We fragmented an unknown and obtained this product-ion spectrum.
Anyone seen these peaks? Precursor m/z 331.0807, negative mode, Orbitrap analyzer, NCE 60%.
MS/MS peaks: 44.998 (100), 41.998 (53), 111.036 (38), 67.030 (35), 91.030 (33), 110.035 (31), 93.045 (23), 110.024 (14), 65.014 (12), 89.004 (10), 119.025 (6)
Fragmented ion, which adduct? [M+HCOO]-. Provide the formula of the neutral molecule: C9H11FN6O4. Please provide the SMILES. [N-]=[N+]=NC1(CO)OC(n2ccc(N)nc2=O)C(F)C1O. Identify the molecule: Azvudine.
